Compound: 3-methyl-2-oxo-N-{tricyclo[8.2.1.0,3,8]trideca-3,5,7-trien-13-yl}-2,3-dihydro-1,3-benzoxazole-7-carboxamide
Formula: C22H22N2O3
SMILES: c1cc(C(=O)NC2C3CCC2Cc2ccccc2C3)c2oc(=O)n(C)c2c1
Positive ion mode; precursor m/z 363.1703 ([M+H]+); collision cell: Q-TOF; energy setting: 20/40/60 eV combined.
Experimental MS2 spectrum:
> 91.0544:12
> 105.0701:5
> 115.0545:9
> 117.0702:15
> 120.0446:20
> 127.0545:7
> 128.0624:22
> 129.0702:72
> 141.0700:2
> 143.0858:12
> 148.0399:6
> 171.1173:12
> 176.0346:86
> 193.0611:31
> 363.1709:100
